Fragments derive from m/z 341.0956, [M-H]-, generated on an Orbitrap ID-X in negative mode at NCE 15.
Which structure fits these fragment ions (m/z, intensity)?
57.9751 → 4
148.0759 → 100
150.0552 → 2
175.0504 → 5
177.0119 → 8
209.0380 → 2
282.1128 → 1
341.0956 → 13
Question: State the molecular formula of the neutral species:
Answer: C18H18N2O3S
Question: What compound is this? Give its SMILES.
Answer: COC(=O)c1ccccc1NC(=S)NC(=O)CCc1ccccc1
